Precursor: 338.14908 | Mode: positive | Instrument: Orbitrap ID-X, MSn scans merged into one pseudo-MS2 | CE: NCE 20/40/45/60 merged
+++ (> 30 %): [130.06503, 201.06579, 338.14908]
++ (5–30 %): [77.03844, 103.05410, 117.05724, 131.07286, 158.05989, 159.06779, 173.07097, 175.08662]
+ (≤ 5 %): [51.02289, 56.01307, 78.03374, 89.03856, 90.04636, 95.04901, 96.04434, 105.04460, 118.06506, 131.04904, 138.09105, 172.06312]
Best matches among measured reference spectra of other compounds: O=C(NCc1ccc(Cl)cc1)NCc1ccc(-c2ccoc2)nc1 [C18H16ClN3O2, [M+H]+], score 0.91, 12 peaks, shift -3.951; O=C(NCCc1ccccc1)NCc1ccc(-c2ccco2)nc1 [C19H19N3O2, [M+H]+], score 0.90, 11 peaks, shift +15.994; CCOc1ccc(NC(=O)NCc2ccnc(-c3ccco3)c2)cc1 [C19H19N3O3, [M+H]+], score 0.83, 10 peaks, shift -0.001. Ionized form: [M+H]+. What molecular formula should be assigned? C19H19N3O3. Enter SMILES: N(Cc1ccc(-c2ccco2)nc1)C(=O)Nc1ccccc1OCC.
